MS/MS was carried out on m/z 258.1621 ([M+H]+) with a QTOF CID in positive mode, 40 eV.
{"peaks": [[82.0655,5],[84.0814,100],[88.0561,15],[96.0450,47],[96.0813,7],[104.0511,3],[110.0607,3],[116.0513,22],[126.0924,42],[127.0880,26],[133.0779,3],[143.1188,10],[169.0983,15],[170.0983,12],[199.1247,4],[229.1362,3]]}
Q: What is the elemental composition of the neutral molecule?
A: C12H20FN3O2
Q: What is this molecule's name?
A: N-[1-(3-fluoropyrrolidine-3-carbonyl)piperidin-3-yl]acetamide
Q: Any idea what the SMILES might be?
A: CC(=O)NC1CCCN(C(=O)C2(F)CCNC2)C1
